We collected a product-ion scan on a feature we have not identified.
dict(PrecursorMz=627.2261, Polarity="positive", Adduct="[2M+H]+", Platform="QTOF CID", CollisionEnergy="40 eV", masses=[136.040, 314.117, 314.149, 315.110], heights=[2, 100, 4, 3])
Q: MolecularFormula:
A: C13H19N3O4S
Q: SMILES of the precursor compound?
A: Cn1cc(C(=O)NC2CCCN(S(C)(=O)=O)C2)ccc1=O
